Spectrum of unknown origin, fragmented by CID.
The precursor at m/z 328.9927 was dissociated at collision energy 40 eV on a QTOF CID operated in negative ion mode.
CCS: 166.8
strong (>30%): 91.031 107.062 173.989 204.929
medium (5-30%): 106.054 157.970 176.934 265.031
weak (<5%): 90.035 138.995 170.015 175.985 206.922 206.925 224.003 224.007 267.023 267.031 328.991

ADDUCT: [M-H]-
FORMULA: C13H12Cl2N2O2S
SMILES: O=S(=O)(Nc1cccc(C)n1)c1cc(Cl)c(Cl)cc1C
